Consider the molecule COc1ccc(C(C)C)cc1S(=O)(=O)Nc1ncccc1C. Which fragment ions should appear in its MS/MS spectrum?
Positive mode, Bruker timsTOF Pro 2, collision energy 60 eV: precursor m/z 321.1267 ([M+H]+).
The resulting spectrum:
Big peaks [>30%]: 91.0547 [C7H7+] 108.0688 [C6H8N2+]
Mid-size peaks [5-30%]: 77.0392 [C6H5+] 79.0551 [C6H7+] 80.0506 [C5H6N+] 81.0575 103.0547 [C8H7+] 104.0623 [C8H8+] 105.0701 [C8H9+] 107.0613 [C6H7N2+] 115.0548 [C9H7+] 117.0704 [C9H9+] 119.0496 135.0809 [C9H11O+] 198.0794 209.1085
Small peaks [<5%]: 93.0705 107.0493 [C7H7O+]
